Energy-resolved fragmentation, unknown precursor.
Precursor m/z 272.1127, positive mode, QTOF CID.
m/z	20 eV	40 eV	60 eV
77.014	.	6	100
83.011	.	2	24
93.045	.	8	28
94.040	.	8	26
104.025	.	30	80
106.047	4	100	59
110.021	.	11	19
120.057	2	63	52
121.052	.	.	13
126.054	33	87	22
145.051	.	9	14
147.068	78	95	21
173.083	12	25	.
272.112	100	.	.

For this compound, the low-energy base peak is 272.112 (C11H13F3N5+) and the high-energy base peak is 77.014 (C4HN2+).
Which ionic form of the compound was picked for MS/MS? [M+H]+. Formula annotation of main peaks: 173.083 C9H9N4+; 147.068 C7H7N4+; 145.051 C7H5N4+; 126.054 C4H7F3N+; 121.052 C5H5N4+; 120.057 C6H6N3+; 110.021 C3H3F3N+; 106.047 C4H6F2N+. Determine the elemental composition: C11H12F3N5. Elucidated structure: N#Cc1cnc(N2CCN(CC(F)(F)F)CC2)cn1. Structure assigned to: 5-[4-(2,2,2-trifluoroethyl)piperazin-1-yl]pyrazine-2-carbonitrile.
